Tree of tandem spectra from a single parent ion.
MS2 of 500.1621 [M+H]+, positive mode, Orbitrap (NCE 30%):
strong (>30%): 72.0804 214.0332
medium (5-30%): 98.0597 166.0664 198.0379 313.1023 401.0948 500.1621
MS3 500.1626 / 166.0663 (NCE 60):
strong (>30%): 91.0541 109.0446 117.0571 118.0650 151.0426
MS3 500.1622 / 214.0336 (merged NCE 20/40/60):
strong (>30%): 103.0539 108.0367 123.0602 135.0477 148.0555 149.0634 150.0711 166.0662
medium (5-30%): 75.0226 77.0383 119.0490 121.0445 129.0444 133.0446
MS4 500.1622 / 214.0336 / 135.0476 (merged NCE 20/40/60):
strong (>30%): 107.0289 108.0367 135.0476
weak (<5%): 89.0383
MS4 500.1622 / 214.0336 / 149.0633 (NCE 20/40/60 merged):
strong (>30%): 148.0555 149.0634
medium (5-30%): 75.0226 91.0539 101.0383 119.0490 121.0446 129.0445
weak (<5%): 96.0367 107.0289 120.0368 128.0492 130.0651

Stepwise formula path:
C23H26F4N3O3S+, minus C14H17F3N2O gives C9H9FNO2S+, minus CH3O2S gives C8H6FN+
C23H26F4N3O3S+, minus C14H17F3N2O gives C9H9FNO2S+, minus HO2S gives C9H8FN+
Question: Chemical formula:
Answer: C23H25F4N3O3S
Question: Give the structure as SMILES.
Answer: O=C(C(Cc1cccc(C(F)(F)F)c1)NS(=O)(=O)c1cc(F)c2c(c1)CCNC2)N1CCCC1
Question: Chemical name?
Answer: PFI-2
